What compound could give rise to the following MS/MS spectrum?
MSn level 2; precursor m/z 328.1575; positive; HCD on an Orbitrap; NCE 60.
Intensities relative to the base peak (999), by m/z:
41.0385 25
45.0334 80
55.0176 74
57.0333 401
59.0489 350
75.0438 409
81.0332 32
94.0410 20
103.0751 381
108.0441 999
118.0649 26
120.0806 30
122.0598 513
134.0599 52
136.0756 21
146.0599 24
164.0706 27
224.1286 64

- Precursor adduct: [M]+
- Which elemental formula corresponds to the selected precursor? C16H26NO4S+
- List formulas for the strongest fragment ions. 122.0598 C7H8NO+; 108.0441 C6H6NO+; 103.0751 C5H11O2+; 75.0438 C3H7O2+; 57.0333 C3H5O+
- Assigned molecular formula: C16H26NO4S+
- Translate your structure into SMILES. CCOCC(O)COc1ccc(NC(=O)CC[S+](C)C)cc1
- Which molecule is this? Suplatast
